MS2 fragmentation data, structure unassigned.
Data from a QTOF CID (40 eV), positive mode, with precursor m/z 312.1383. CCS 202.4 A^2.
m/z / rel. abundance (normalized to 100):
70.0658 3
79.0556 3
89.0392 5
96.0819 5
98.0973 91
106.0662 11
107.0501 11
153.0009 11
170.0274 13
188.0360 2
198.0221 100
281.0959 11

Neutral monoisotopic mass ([M+H]+): 312.1383 - 1.0073 = 311.1310 Da
34 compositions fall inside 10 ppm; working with C14H21N3O3S (+2.1 ppm; RDBE 6).
Product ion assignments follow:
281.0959 C13H17N2O3S+, loss of methylamine (CH5N)
198.0221 C8H8NO3S+, loss of C6H14N2
170.0274 C7H8NO2S+, loss of C7H14N2O
153.0009 C7H5O2S+, loss of C7H17N3O
106.0662 C7H8N+, loss of C7H14N2O3S
98.0973 C6H12N+, loss of C8H10N2O3S
96.0819 C6H10N+, loss of C8H12N2O3S
89.0392 C7H5+, loss of C7H17N3O3S
70.0658 C4H8N+, loss of C10H14N2O3S
Possible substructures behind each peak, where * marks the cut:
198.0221 *C(=O)c1cc(S(N)(=O)=O)ccc1C
170.0274 *c1cc(S(N)(=O)=O)ccc1C
153.0009 *c1cc(S(*)(=O)=O)ccc1C
98.0973 *C1CCCN(C)C1
Structure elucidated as c1c(S(N)(=O)=O)ccc(C)c1C(=O)NC1CCCN(C)C1; its formula is C14H21N3O3S.
